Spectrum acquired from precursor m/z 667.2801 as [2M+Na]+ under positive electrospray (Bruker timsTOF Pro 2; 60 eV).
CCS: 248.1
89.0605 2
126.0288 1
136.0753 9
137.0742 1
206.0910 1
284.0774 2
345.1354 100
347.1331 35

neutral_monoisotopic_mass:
322.1448
What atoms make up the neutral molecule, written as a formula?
C17H23ClN2O2
Determine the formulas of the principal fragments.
136.0753 C8H10NO+
RDB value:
7
What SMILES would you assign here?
CC(C)C(NC(=O)NC1C=CC(CO)C1)c1ccccc1Cl
